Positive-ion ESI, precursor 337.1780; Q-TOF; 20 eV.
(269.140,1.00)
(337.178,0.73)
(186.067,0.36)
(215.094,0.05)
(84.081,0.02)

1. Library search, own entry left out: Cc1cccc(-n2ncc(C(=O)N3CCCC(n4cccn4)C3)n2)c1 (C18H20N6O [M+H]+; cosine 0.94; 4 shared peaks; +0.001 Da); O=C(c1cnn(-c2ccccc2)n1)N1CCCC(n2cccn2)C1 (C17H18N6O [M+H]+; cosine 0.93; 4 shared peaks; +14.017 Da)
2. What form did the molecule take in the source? [M+H]+
3. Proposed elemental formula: C18H20N6O
4. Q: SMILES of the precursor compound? Cc1nn(-c2ccccc2)nc1C(=O)N1CCCC(n2cccn2)C1
